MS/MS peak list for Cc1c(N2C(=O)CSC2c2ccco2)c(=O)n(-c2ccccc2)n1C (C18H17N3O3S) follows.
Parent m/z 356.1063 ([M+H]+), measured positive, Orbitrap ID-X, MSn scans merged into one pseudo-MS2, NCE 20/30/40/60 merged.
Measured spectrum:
strong (>30%): 282.1238 [C16H16N3O2+] 230.0924 [C12H12N3O2+] 288.0803 [C14H14N3O2S+] 356.1063 [C18H18N3O3S+] 56.0495 207.0765 214.0976 [C12H12N3O+]
medium (5-30%): 120.0444 [C7H6NO+] 83.0603 [C4H7N2+] 204.1133 [C11H14N3O+] 104.0494 97.0106 [C5H5S+] 170.0601 [C11H8NO+] 251.0814 [C15H11N2O2+] 125.0056 [C6H5OS+] 153.0005 [C7H5O2S+] 338.0958 [C18H16N3O2S+] 95.0491 244.1081 [C13H14N3O2+] 141.0659
